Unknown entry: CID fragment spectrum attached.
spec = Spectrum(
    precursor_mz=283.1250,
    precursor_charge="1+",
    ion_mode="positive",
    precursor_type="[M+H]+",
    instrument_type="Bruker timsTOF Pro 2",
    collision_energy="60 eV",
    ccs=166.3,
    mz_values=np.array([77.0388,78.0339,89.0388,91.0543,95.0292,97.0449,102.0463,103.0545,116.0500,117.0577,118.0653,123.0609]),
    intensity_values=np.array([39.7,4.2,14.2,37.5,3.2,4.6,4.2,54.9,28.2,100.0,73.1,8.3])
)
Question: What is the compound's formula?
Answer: C17H15FN2O
Question: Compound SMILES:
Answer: O=C(NCCc1ccc(F)cc1)c1cc2ccccn2c1
